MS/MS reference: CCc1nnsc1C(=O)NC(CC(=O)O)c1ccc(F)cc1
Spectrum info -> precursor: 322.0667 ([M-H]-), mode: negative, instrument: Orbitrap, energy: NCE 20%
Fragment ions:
[41.9981 1.00; 322.0663 0.79; 208.0408 0.34; 85.0112 0.24; 165.0351 0.16; 128.0170 0.15; 190.1029 0.09; 68.0501 0.08; 250.0705 0.05; 156.0230 0.04; 164.0508 0.02]
